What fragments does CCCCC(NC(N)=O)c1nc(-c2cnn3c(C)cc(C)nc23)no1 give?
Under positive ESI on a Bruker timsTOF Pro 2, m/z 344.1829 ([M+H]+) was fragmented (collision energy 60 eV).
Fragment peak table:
[69.0702, 5]
[80.0495, 2]
[82.0404, 6]
[86.0968, 37]
[107.0612, 57]
[109.0767, 14]
[119.0600, 3]
[125.0160, 6]
[134.0722, 100]
[136.0867, 2]
[146.0722, 16]
[161.0832, 33]
[172.0752, 3]
[173.0817, 10]
[186.0763, 2]
[187.0859, 3]
[188.0930, 13]
Ion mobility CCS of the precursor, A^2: 181.7
